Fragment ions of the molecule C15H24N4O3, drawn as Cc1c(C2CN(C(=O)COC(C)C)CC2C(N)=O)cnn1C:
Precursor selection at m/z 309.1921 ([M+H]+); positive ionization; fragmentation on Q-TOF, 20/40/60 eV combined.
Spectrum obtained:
Ion m/z   rel_int   ion
=============================
309.1921  169       C15H25N4O3+
267.1459  1000      C12H19N4O3+
250.1190  218       C12H16N3O3+
196.1090  214       C9H14N3O2+
192.1137  143       C10H14N3O+
147.0926  189       C9H11N2+
138.1031  309       C7H12N3+
109.0765  306       C6H9N2+
